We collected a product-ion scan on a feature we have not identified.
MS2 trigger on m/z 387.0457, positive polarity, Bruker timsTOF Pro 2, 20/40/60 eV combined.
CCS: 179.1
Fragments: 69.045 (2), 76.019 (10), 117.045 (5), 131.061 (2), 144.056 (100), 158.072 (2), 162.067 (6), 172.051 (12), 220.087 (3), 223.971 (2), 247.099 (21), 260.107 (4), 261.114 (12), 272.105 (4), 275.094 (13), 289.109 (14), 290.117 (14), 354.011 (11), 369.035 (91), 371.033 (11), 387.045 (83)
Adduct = [M+H]+
Formula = C17H15BrN4O2
Smiles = COc1cc(Br)cc(C)c1NC(=O)c1cc(-n2cccn2)ccn1
